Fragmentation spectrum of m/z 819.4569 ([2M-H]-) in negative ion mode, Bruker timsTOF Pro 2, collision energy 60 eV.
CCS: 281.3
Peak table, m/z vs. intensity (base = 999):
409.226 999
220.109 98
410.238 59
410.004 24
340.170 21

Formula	C23H30N4O3
Smiles	Cc1nc(N2CCOCC2)[nH]c(=O)c1CCC(=O)NCC1(c2ccccc2)CCC1
